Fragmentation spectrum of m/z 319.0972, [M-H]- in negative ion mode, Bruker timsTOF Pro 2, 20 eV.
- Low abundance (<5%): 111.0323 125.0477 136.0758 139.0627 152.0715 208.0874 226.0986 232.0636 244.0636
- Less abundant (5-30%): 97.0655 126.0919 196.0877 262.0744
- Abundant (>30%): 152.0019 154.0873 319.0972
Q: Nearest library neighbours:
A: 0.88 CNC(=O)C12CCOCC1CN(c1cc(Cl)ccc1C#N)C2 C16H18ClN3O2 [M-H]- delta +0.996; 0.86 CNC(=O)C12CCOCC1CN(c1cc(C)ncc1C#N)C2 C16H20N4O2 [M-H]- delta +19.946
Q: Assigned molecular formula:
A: C15H17ClN4O2
Q: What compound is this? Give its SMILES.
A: CNC(=O)C12CCOCC1CN(c1nccc(C#N)c1Cl)C2
